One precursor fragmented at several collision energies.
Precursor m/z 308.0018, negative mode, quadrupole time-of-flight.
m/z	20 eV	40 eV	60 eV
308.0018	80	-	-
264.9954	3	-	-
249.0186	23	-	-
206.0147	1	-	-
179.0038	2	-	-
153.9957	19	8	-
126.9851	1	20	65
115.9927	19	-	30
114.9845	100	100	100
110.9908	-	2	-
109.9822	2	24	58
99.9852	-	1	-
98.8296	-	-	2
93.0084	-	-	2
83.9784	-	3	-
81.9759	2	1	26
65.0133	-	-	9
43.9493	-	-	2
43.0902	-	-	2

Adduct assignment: [M-H]-. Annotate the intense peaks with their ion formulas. 115.9927 C2H2N3OS-, 109.9822 C3N3S-. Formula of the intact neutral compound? C11H8ClN5O2S. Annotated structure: Oc1nnc(SCc2nnc(-c3cccc(Cl)c3)o2)[nH]1.
